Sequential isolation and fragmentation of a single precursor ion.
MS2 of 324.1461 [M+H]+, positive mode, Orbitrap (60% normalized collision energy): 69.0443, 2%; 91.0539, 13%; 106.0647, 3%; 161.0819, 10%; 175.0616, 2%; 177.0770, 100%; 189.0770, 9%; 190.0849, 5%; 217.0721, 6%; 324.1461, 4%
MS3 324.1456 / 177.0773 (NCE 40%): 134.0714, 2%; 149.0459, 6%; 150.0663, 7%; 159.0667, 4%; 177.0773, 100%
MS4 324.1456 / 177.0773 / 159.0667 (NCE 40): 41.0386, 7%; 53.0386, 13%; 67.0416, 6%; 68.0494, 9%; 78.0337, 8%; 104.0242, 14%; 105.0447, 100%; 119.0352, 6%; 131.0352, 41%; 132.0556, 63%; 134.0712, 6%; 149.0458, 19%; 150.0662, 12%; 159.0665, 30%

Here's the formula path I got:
C17H18N5O2+, minus C9H9NO gives C8H9N4O+, minus H2O gives C8H7N4+
1. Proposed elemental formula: C17H17N5O2
2. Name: N-benzyl-2-(4-oxo-4,6,7,8-tetrahydro-3H-pyrrolo[2,1-f]purin-3-yl)acetamide
3. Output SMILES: O=C(Cn1cnc2nc3n(c2c1=O)CCC3)NCc1ccccc1
